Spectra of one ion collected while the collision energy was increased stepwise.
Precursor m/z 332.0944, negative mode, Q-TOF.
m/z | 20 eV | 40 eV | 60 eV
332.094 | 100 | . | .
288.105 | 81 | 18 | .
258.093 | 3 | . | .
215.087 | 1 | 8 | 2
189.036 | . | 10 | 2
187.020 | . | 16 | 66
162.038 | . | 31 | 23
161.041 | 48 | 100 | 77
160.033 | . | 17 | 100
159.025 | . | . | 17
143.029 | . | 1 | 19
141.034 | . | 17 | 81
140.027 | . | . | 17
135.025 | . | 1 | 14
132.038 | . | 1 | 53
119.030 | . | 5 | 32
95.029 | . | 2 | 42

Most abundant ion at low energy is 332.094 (C17H15FNO5-); at high energy it is 160.033 (C10H5FO-).
Adduct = [M-H]-
Fragments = 288.105 C16H15FNO3-, 189.036 C11H6FO2-, 187.020 C11H4FO2-, 161.041 C10H6FO-, 160.033 C10H5FO-, 159.025 C10H4FO-, 143.029 C10H4F-, 141.034 C10H5O-
Formula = C17H16FNO5
Smiles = O=C(NC1(C(=O)O)CCOCC1)c1ccc(-c2ccc(F)cc2)o1
